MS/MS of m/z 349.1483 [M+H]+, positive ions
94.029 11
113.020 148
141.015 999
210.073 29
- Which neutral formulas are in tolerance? C19H22ClFN2O (+1.6 ppm), C17H18F2N4O2 (+3.6 ppm), C14H28ClF2O3P (-6.4 ppm), C12H27ClFN2O4P (+8.4 ppm); 70 CHNOPSFCl formulas within 10 ppm
- Formula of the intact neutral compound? C17H18F2N4O2
- What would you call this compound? 4-[4-(2,6-difluorobenzoyl)piperazin-1-yl]-6-ethoxypyrimidine
- Propose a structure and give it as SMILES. n1cnc(OCC)cc1N1CCN(C(=O)c2c(F)cccc2F)CC1
- Which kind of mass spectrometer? Bruker timsTOF Pro 2
- CE: 60 eV
- Collision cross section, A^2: 181.7
